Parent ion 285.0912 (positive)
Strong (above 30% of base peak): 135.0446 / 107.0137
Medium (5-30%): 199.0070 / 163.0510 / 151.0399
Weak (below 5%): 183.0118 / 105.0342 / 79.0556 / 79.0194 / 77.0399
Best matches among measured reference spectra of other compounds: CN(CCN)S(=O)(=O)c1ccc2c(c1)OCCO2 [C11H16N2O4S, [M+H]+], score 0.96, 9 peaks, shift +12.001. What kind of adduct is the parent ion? [M+H]+. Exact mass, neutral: 284.0831. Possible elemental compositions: C7H11F3N6O3 (-1.9 ppm), C12H16N2O4S (+3.0 ppm), C13H17O5P (+9.0 ppm), C7H14F2N6O2S (-9.8 ppm); 41 CHNOPSFCl formulas within 10 ppm. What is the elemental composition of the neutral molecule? C12H16N2O4S. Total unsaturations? 6. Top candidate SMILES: C1COc2ccc(S(=O)(=O)N3CCC(N)C3)cc2O1. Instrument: Bruker timsTOF Pro 2. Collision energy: 40 eV. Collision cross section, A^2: 167.4.
